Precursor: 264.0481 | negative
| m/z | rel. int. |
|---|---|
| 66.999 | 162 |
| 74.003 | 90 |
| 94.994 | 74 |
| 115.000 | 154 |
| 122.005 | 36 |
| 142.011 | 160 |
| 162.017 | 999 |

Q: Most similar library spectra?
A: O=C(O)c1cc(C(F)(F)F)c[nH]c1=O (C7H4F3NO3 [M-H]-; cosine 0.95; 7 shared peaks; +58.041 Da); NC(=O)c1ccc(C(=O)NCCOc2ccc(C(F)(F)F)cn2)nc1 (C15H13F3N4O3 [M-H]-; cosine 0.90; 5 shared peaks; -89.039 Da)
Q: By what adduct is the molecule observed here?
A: [M-H]-
Q: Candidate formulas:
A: C5H11ClF3N5O2 (+0.1 ppm), C11H11F4NS (+2.0 ppm), C8H12F5NOS (-2.3 ppm), C10H10F3NO4 (-3.1 ppm); 15 CHNOPSFCl formulas within 5 ppm
Q: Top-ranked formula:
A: C10H10F3NO4
Q: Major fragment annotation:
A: 162.017 C9H2F2N-; 142.011 C6H2F2NO-; 122.005 C6HFNO-; 74.003 C5N-
Q: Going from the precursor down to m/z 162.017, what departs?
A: CH7FO4
Q: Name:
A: 2-hydroxy-2-methyl-3-[2-oxo-5-(trifluoromethyl)-1,2-dihydropyridin-1-yl]propanoic acid
Q: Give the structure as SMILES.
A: C(F)(F)(F)c1ccc(=O)n(CC(C)(O)C(=O)O)c1
Q: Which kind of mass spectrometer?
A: Orbitrap ID-X, MSn scans merged into one pseudo-MS2
Q: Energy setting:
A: NCE 20/30/40/60 merged
